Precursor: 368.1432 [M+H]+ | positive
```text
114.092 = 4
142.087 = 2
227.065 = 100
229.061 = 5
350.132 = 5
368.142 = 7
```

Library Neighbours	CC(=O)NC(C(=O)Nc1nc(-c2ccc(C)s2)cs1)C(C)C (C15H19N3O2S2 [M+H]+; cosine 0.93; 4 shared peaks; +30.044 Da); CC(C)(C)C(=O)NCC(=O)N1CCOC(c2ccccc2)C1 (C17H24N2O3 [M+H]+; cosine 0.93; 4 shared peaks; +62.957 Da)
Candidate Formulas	C20H21N3O2S (+1.3 ppm), C11H22ClN7O5 (-3.2 ppm), C17H19F2N3O4 (+4.3 ppm), C22H19F2NO2 (-6.7 ppm); 86 CHNOPSFCl formulas within 10 ppm
Formula	C20H21N3O2S
Groups	amide, benzene ring, thiazole
Smiles	CC(=O)NC(C(=O)Nc1nc(-c2ccc3ccccc3c2)cs1)C(C)C
Instrument	Bruker timsTOF Pro 2
Collision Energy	20 eV
Ccs	193.9
